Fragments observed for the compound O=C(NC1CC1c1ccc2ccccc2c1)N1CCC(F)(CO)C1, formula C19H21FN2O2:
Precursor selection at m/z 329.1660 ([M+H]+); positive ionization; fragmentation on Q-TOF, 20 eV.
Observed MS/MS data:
100.076	3	C5H10NO+
120.082	5	C5H11FNO+
141.070	3	C11H9+
146.062	100	C6H9FNO2+
163.088	12	C6H12FN2O2+
167.086	39	C13H11+
175.088	3	C7H12FN2O2+
184.112	5	C13H14N+
329.167	15	C19H22FN2O2+
Ion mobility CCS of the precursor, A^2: 187.1
